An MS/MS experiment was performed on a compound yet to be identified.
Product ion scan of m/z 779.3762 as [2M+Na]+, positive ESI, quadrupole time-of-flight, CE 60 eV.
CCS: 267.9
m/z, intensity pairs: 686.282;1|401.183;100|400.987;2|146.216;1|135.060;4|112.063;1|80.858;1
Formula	C23H26N2O3
Groups	ester, lactam, methoxy, aniline nitrogen, benzene ring
Smiles	COC(=O)c1ccc(CN2CC(CCN3CCCC3=O)c3ccccc32)cc1
Name	methyl 4-({3-[2-(2-oxopyrrolidin-1-yl)ethyl]-2,3-dihydro-1H-indol-1-yl}methyl)benzoate
